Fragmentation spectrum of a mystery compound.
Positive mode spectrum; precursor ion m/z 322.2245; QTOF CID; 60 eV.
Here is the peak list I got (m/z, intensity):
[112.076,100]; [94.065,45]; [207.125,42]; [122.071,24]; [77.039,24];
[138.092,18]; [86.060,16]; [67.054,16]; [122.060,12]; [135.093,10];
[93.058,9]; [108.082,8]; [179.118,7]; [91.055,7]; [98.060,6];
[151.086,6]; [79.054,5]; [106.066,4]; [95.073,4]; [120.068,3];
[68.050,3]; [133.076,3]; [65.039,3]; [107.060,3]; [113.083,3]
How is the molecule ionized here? [M+H]+. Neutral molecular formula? C16H27N5O2. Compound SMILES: n1nc2c([nH]1)CCC(C(=O)N(C)CCN1CCOC(C)(C)C1)C2. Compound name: N-[2-(2,2-dimethylmorpholin-4-yl)ethyl]-N-methyl-4,5,6,7-tetrahydro-1H-1,2,3-benzotriazole-5-carboxamide.
